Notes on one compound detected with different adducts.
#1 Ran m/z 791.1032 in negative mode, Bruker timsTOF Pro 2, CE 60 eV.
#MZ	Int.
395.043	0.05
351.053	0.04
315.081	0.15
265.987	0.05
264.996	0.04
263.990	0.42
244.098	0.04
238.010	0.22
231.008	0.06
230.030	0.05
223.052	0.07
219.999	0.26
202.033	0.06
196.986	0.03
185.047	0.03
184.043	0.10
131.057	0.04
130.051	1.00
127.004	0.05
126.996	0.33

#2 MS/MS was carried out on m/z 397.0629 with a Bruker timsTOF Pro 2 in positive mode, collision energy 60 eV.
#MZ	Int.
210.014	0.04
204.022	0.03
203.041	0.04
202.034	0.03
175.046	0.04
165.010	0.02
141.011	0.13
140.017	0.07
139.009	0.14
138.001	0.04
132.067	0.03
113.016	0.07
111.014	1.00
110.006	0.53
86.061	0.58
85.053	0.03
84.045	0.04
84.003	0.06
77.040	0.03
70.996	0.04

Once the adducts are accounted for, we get 396.0552 from 791.1032 as [2M-H]-, 396.0556 from 397.0629 as [M+H]+.
{"formula": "C17H17ClN2O5S", "fragments": "from the [M+H]+ precursor, 141.011 C7H6ClO+; 140.017 C6H6NOS+; 111.014 C5H5NS+; 110.006 C5H4NS+; 86.061 C4H8NO+", "smiles": "O=C(O)C1COCCN1C(=O)Cc1csc(COc2ccc(Cl)cc2)n1"}
